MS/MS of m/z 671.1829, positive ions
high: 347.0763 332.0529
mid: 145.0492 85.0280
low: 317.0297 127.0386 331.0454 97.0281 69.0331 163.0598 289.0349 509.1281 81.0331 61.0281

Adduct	[M+H]+
Formula	C29H34O18
Class	Flavonoids / Flavonoid glycosides
Np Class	Shikimates and Phenylpropanoids > Flavonoids
Smiles	COc1cc(-c2oc3cc(O)c(OC)c(O)c3c(=O)c2OC2OC(COC3OC(CO)C(O)C(O)C3O)C(O)C(O)C2O)ccc1O
Name	Spinacetin 3-gentiobioside
Instrument	Orbitrap ID-X
Collision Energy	NCE 15/20/60 merged
